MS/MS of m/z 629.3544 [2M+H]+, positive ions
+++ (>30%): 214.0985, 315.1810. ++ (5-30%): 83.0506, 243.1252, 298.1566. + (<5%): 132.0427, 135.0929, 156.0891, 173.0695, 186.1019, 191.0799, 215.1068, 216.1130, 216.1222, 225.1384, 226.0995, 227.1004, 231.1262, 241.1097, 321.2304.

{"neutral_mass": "314.1743", "formula": "C17H22N4O2", "fragments": "315.1810 C17H23N4O2+; 298.1566 C17H20N3O2+; 243.1252 C13H15N4O+; 214.0985 C12H12N3O+; 135.0929 C8H11N2+; 83.0506 C5H7O+", "smiles": "Cc1cc(C(=O)Nc2cccc(CN)c2)n(C2CCOCC2)n1", "instrument": "Bruker timsTOF Pro 2", "collision_energy": "stepped 20/40/60 eV"}
